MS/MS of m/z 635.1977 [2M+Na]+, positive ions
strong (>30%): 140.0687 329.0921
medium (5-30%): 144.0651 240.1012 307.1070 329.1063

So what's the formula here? C15H18N2O3S
Major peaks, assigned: 144.0651 C6H10NO3+, 140.0687 C5H11NNaO2+
Hydrogen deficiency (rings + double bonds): 8
Give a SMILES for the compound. O=C(NCc1cc2ccccc2s1)N1CC(O)CC1CO
Instrument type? Bruker timsTOF Pro 2
Energy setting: 60 eV
CCS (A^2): 287.7
